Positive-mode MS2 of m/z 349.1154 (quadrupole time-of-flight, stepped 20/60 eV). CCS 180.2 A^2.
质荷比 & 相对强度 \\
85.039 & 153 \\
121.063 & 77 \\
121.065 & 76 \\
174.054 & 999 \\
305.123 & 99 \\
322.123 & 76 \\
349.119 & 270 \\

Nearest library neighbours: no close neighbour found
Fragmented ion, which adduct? [M+Na]+
Calculate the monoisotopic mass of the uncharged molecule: 326.1267
Composition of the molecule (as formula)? C18H18N2O4
Count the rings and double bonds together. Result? 11
Enter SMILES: Cc1cc(C)nc(C(=O)N2CCOc3ccccc3C2C(=O)O)c1
Q: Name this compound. 4-(4,6-dimethylpyridine-2-carbonyl)-2,3,4,5-tetrahydro-1,4-benzoxazepine-5-carboxylic acid
